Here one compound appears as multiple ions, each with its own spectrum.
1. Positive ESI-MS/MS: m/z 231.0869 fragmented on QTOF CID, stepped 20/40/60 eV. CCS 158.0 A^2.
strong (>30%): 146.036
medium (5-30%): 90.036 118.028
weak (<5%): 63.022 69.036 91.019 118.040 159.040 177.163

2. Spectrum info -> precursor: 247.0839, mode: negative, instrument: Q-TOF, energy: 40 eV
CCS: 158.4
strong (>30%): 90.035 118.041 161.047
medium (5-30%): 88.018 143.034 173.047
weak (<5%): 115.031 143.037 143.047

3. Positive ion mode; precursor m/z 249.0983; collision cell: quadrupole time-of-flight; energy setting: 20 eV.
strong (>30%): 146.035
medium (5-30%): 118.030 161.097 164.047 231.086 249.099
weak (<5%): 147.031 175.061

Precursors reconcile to 248.0902 from 231.0869 as [M+H-H2O]+, 248.0912 from 247.0839 as [M-H]-, 248.0910 from 249.0983 as [M+H]+.
{"formula": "C11H12N4O3", "fragments": "from the [M-H]- precursor, 173.047 C8H5N4O-, 161.047 C7H5N4O-, 118.041 C6H4N3-", "smiles": "CC(CNC(=O)c1ccc2[nH]nnc2c1)C(=O)O"}
